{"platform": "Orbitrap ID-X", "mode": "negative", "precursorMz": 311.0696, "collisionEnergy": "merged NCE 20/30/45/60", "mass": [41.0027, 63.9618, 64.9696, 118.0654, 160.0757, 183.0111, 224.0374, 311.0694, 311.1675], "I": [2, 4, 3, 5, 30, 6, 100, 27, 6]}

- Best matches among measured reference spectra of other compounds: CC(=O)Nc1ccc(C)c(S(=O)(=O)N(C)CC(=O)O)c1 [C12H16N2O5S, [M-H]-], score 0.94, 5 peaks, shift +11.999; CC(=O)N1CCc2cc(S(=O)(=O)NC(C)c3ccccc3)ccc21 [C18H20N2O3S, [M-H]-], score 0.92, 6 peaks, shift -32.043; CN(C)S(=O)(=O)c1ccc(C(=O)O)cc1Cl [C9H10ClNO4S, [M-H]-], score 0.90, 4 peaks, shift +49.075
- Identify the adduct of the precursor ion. [M-H]-
- Enter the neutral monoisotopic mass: 312.0780
- Candidate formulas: C11H18FO7P (-1.7 ppm), C13H16N2O5S (-3.6 ppm), C9H17F5N2S2 (+5.0 ppm); 36 CHNOPSFCl formulas within 5 ppm
- Elemental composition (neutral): C13H16N2O5S
- SMILES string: CC(=O)N1CCc2ccc(S(=O)(=O)N(C)CC(=O)O)cc21
